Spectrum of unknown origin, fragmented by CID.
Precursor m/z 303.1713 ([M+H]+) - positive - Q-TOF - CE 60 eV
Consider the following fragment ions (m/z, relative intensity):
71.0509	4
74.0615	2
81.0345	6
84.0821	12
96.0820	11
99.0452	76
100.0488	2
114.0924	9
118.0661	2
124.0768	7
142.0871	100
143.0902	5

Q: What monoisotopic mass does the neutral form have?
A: 302.1630
Q: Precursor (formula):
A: C17H23N2O3+
Q: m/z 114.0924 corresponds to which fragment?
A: C6H12NO+
Q: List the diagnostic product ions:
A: 84.0821 = tetrahydropyridinium (piperidine type)
Q: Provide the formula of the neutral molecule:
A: C17H22N2O3
Q: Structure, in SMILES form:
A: O=C(O)C1CCCN(CC(=O)N2CCCc3ccccc32)C1
